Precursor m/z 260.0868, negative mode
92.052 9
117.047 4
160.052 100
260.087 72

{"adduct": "[M-H]-", "candidate_formulas": "C8H18F2NO4P (-0.3 ppm), C13H15N3OS (+1.9 ppm), C11H20NO2PS (-4.4 ppm), C9H15N3O6 (-7.7 ppm), C15H16ClNO (+7.8 ppm); 23 CHNOPSFCl formulas within 10 ppm", "formula": "C13H15N3OS", "fragments": "117.047 C7H5N2-, 92.052 C6H6N-", "name": "N-(4-ethyl-5-methyl-1,3-thiazol-2-yl)-6-methylpyridine-3-carboxamide", "smiles": "CCc1nc(NC(=O)c2ccc(C)nc2)sc1C", "instrument": "Bruker timsTOF Pro 2", "collision_energy": "20/40/60 eV combined", "ccs": "165.2"}
